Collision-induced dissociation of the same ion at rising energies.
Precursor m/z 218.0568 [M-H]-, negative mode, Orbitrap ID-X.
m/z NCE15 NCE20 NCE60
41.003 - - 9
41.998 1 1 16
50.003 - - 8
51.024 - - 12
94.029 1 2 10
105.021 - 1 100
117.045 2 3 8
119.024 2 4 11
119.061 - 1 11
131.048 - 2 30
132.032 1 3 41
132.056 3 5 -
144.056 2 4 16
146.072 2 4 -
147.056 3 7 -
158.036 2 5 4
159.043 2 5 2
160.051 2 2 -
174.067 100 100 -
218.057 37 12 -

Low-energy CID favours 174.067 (C9H8N3O-), whereas high-energy CID favours 105.021 (C6H3NO-).
Which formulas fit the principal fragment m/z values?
174.067 C9H8N3O-, 144.056 C8H6N3-, 131.048 C7H5N3-, 105.021 C6H3NO-, 41.998 CNO-
Proposed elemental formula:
C10H9N3O3
Structure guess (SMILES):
Cn1cc(-n2cc(C(=O)O)ccc2=O)cn1
